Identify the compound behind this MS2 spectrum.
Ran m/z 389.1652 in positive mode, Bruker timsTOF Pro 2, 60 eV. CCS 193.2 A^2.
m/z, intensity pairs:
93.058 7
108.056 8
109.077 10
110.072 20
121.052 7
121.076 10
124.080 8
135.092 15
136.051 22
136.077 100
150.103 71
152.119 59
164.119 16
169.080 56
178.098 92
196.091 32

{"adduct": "[M+H]+", "fragments": "196.091 C9H14N3S+; 178.098 C9H12N3O+; 152.119 C8H14N3+; 150.103 C8H12N3+; 136.077 C8H10NO+", "formula": "C19H24N4O3S", "smiles": "COc1ccc(NC(=O)CSCC(=O)Nc2c3c(nn2C)CCCC3)cc1", "name": "2-({[(4-methoxyphenyl)carbamoyl]methyl}sulfanyl)-N-(2-methyl-4,5,6,7-tetrahydro-2H-indazol-3-yl)acetamide"}
